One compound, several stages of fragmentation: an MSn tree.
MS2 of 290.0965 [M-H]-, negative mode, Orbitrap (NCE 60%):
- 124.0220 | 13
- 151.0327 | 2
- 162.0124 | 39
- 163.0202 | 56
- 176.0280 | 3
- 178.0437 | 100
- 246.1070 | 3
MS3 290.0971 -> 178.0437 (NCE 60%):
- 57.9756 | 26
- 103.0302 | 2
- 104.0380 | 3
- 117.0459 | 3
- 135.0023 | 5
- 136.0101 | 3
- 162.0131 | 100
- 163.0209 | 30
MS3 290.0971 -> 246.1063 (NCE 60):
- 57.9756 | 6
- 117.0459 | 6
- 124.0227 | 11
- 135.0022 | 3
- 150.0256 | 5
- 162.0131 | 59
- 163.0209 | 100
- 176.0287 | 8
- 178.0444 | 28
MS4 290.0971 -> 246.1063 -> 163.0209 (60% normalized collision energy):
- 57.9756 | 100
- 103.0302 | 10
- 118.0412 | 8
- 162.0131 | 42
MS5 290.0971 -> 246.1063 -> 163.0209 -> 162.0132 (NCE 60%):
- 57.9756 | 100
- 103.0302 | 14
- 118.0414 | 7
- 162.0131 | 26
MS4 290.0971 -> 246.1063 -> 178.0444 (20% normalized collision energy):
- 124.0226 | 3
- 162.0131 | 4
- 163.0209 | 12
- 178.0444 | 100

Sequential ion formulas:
C14H16N3O2S- -(C6H8O2)-> C8H8N3S-
C14H16N3O2S- -(CO2)-> C13H16N3S- -(C6H11)-> C7H5N3S- -(H)-> C7H4N3S-
C14H16N3O2S- -(CO2)-> C13H16N3S- -(C5H8)-> C8H8N3S-
Which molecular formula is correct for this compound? C14H17N3O2S
Structure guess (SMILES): CCc1cc2c(N3CC(C)C(C(=O)O)C3)ncnc2s1
